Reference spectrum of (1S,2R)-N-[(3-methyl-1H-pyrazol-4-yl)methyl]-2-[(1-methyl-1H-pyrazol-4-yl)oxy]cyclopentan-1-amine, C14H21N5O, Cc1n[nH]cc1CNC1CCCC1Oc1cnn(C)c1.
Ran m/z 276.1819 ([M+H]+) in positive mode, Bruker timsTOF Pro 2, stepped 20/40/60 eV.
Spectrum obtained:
84.0811 28
95.0607 76
99.0555 13
165.1028 4
182.1292 100
194.1297 3
Ion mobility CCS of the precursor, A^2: 169.7
